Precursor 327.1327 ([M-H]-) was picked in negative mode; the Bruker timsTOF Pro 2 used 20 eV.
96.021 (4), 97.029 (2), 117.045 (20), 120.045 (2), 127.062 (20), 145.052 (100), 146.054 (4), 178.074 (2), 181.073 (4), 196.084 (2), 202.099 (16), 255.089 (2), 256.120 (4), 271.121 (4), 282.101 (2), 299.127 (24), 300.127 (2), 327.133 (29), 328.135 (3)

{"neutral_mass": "328.1396", "candidate_formulas": "C14H16N8O2 (+1.1 ppm), C12H29N2O2PS2 (-2.5 ppm), C11H20ClF3N6 (+3.0 ppm), C10H22ClFN6O3 (-8.0 ppm); 49 CHNOPSFCl formulas within 10 ppm", "formula": "C14H16N8O2", "precursor_ion": "C14H15N8O2-", "groups": "amide; benzene ring", "smiles": "CC(C(=O)N(C)Cc1n[nH]c(=O)[nH]1)n1nnc(-c2ccccc2)n1", "name": "N-methyl-N-[(5-oxo-4,5-dihydro-1H-1,2,4-triazol-3-yl)methyl]-2-(5-phenyl-2H-1,2,3,4-tetrazol-2-yl)propanamide"}
